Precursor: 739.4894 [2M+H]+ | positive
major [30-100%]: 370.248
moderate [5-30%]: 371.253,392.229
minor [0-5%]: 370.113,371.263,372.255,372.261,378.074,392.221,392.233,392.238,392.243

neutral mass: 369.2416
formula: C22H31N3O2
instrument: Bruker timsTOF Pro 2
collision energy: 20 eV
ccs: 279.6
